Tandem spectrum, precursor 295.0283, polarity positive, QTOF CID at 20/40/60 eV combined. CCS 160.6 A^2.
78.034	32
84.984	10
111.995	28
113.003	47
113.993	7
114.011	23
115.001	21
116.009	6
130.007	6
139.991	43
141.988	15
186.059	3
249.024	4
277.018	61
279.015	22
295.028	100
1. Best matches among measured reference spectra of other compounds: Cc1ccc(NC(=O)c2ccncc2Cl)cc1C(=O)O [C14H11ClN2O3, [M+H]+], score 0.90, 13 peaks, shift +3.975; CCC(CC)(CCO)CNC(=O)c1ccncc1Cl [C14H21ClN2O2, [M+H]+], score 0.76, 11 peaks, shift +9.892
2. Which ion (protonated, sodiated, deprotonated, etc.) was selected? [M+H]+
3. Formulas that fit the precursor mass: C13H8ClFN2O3 (+0.9 ppm), C7H12F2O8S (-3.6 ppm), C8H12Cl2N6S (-3.7 ppm), C11H5ClF2N6 (-7.5 ppm); 71 CHNOPSFCl formulas within 10 ppm
4. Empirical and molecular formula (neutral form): C13H8ClFN2O3
5. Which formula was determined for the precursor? C13H9ClFN2O3+
6. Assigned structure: O=C(O)c1cc(NC(=O)c2ccncc2Cl)ccc1F
